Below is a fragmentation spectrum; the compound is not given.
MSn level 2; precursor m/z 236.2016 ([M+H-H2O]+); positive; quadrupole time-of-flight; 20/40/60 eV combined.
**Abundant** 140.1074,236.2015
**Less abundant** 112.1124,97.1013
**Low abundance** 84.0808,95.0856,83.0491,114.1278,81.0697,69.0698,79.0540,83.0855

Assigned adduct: [M+H-H2O]+. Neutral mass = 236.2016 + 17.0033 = 253.2049 Da.
Tolerance 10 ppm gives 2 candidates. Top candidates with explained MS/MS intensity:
C15H27NO2 +2.8 ppm, 99%
C8H24FN7O +8.9 ppm, 30%
Highest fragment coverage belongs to C15H27NO2, which deviates by +2.8 ppm and has RDBE 3.
Going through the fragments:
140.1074 C8H14NO+, loss of C7H12
112.1124 C7H14N+, loss of C8H12O
97.1013 C7H13+, loss of C8H13NO
95.0856 C7H11+, loss of C8H15NO
84.0808 C5H10N+, loss of C10H16O
The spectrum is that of 1-(2-ethyl-4-methylpyrrolidin-1-yl)-2-(1-hydroxycyclohexyl)ethan-1-one, C15H27NO2, SMILES CCC1CC(C)CN1C(=O)CC1(O)CCCCC1.
